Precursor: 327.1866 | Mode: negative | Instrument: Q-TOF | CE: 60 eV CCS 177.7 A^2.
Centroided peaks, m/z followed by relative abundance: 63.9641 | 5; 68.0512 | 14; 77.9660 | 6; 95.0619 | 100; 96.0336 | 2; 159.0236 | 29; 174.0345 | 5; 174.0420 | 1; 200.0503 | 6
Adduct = [M-H]-
Candidate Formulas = C15H28N4O2S (+1.8 ppm), C16H29N2O3P (+7.0 ppm), C13H27F3N4S (+9.2 ppm); 25 CHNOPSFCl formulas within 10 ppm
Formula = C15H28N4O2S
Fragments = 174.0345 C5H8N3O2S-; 159.0236 C5H7N2O2S-; 95.0619 C5H7N2-; 77.9660 NO2S-; 68.0512 C4H6N-; 63.9641 O2S-
Smiles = Cc1cnn(C)c1S(=O)(=O)NC(C)CN1CC(C)CC(C)C1
Name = N-[1-(3,5-dimethylpiperidin-1-yl)propan-2-yl]-1,4-dimethyl-1H-pyrazole-5-sulfonamide
